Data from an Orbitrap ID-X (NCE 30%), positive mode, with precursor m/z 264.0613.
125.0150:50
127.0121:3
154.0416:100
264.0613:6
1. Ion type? [M+H]+
2. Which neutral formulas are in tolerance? C11H9N3O5 (-0.7 ppm), C14H14ClNS (+1.8 ppm), C5H15Cl2N5O3 (-4.5 ppm); 14 CHNOPSFCl formulas within 5 ppm
3. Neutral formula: C14H14ClNS
4. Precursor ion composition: C14H15ClNS+
5. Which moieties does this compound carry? tertiary amine; benzene ring; thiophene; aryl chloride
6. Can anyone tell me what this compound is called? ticlopidine
7. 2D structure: Clc1ccccc1CN1CCc2sccc2C1
